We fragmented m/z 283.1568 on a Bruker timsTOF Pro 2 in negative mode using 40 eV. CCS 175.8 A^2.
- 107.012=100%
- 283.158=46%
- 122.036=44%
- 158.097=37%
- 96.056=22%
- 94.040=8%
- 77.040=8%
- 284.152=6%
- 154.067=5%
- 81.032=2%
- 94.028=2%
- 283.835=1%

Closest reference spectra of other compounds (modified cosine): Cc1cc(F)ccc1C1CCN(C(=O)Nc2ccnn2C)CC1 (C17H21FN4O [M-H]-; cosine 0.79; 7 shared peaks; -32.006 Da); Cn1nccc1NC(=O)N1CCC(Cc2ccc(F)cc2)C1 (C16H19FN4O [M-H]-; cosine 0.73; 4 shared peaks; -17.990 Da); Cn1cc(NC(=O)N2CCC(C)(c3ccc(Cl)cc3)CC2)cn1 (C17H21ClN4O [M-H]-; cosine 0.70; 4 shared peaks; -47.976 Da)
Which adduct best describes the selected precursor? [M-H]-
Calculate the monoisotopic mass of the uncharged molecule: 284.1637
What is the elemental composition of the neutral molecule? C16H20N4O
What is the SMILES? Cn1nccc1NC(=O)N1CCC(c2ccccc2)CC1
